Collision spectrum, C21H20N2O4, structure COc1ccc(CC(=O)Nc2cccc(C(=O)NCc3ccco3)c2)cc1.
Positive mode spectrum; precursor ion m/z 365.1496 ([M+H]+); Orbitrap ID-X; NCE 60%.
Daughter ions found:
53.0385 13 C4H5+
81.0333 100 C5H5O+
121.0647 25 C8H9O+
180.0808 7 C13H10N+
181.0886 15 C13H11N+
197.0835 12 C13H11NO+
212.1070 13 C14H14NO+
268.0970 18 C16H14NO3+
